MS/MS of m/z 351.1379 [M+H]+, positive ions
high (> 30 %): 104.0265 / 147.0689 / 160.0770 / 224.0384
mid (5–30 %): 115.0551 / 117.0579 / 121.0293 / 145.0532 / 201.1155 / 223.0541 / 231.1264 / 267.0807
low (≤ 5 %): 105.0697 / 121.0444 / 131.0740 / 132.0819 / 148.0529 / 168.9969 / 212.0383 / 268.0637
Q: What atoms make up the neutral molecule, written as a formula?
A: C17H22N2O4S
Q: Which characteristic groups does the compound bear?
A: amide, sulfonamide, benzene ring, morpholine
Q: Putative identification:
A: N-cyclopropyl-4-(3-cyclopropylmorpholine-4-carbonyl)benzene-1-sulfonamide
Q: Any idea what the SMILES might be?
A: O=C(c1ccc(S(=O)(=O)NC2CC2)cc1)N1CCOCC1C1CC1
Q: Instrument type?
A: Bruker timsTOF Pro 2
Q: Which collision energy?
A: 40 eV
Q: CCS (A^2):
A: 186.8
